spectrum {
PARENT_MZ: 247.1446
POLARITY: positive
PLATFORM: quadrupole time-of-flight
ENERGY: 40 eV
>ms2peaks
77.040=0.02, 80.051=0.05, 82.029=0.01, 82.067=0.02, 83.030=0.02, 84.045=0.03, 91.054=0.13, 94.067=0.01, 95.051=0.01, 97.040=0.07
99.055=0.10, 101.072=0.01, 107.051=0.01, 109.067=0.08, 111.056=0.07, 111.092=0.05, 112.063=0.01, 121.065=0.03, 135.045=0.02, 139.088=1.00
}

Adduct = [M+H]+
Formula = C14H18N2O2
Smiles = C#CCNC(=O)NCC(C)Oc1ccc(C)cc1
Name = 1-[2-(4-methylphenoxy)propyl]-3-(prop-2-yn-1-yl)urea
